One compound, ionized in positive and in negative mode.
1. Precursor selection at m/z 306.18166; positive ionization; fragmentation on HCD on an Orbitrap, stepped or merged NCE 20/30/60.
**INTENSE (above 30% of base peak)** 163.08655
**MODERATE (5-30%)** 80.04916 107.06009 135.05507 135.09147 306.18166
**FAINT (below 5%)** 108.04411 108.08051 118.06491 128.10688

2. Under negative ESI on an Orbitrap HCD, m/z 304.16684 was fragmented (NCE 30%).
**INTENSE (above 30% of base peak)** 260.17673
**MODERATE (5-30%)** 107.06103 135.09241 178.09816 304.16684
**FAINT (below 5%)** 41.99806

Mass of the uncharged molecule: 305.1744 from 306.18166 as [M+H]+; 305.1741 from 304.16684 as [M-H]-.
{"formula": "C16H23N3O3", "fragments": "from the [M+H]+ precursor, 163.08655 C9H11N2O+; 135.09147 C8H11N2+; 135.05507 C7H7N2O+; 107.06009 C6H7N2+; 80.04916 C5H6N+", "smiles": "C1CC1c1nn(CC)cc1C(=O)N1CCCCC1CC(=O)O"}
